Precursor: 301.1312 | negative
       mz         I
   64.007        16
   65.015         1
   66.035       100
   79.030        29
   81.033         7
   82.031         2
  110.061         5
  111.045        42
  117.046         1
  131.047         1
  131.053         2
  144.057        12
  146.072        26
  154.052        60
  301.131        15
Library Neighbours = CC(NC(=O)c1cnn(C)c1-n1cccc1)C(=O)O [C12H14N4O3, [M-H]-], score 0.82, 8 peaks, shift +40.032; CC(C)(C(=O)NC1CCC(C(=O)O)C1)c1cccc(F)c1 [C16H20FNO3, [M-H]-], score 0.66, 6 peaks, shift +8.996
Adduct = [M-H]-
Candidate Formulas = C15H18N4O3 (+1.9 ppm), C15H18F4N2 (-7.1 ppm), C8H23N4O6P (+9.8 ppm); 32 CHNOPSFCl formulas within 10 ppm
Formula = C15H18N4O3
Rdbe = 9
Smiles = Cn1ncc(C(=O)NC2CCC(C(=O)O)C2)c1-n1cccc1
Instrument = Bruker timsTOF Pro 2
Collision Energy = 40 eV
Ccs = 173.6
